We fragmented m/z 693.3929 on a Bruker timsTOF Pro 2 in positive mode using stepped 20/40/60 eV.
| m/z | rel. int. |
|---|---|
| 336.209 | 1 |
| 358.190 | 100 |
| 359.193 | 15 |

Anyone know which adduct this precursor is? [2M+Na]+
What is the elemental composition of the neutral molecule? C18H26FN3O2
MS2 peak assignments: 358.190 C18H26FN3NaO2+
